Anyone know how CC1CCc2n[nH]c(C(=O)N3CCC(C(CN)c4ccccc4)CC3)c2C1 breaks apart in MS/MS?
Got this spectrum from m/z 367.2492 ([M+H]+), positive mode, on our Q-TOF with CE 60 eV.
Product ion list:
91.0552:5[C7H7+] 121.0408:11[C6H5N2O+] 163.0878:100[C9H11N2O+] 188.1443:7[C13H18N+]
